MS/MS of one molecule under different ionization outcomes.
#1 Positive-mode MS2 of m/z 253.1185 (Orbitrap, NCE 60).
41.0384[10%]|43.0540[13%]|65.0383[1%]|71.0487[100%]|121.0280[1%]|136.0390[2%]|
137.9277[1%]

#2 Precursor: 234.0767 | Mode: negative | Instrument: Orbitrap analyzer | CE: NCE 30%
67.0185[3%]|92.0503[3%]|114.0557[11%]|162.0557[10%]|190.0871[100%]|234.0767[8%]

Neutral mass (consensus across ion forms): 235.0847 from 253.1185 as [M+NH4]+; 235.0840 from 234.0767 as [M-H]-
Question: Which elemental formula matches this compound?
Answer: C12H13NO4
Question: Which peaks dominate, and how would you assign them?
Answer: from the [M+NH4]+ precursor, 71.0487 C4H7O+; 43.0540 C3H7+; 41.0384 C3H5+
Question: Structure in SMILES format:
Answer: C(=O)(O)c1cccc(NC(=O)C2CCCO2)c1
